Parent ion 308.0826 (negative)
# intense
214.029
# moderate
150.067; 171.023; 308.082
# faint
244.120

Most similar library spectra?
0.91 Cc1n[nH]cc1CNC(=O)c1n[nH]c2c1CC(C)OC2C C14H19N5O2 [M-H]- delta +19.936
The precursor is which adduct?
[M-H]-
What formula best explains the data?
C12H15N5O3S
Identify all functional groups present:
amide, sulfonamide, pyridine, pyrazole
Tentative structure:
[nH]1ccc(C(C)NC(=O)c2ccc(S(=O)(=O)NC)nc2)n1
Instrument:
Bruker timsTOF Pro 2
Which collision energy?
20 eV
CCS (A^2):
171.2
